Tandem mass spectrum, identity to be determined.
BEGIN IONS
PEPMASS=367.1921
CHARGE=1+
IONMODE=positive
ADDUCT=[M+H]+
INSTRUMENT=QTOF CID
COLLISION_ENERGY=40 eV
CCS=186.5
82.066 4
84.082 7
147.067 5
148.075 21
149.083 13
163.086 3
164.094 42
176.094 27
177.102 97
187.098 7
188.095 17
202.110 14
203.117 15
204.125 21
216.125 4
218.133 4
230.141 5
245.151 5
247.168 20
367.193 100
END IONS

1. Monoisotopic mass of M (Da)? 366.1838
2. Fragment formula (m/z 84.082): C5H10N+
3. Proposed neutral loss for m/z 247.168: C4H8O2S
4. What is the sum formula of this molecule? C16H26N6O2S
5. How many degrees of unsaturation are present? 7
6. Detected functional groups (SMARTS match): sulfonamide; pyrrolidine; pyrazole; pyrimidine
7. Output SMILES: CCCCS(=O)(=O)N1CCC(CNc2nc(C)nc3c2cnn3C)C1
